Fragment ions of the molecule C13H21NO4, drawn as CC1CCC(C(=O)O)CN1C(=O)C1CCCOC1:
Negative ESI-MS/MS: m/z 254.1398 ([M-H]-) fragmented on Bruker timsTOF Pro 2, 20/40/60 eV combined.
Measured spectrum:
- tall (> 30 %): 210.150 [C12H20NO2-] 254.141 [C13H20NO4-]
- medium (5–30 %): 142.088 [C7H12NO2-] 154.087 [C8H12NO2-] 128.071 [C6H10NO2-]
- short (≤ 5 %): 180.139 [C11H18NO-] 99.045 [C5H7O2-]
CCS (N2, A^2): 167.4
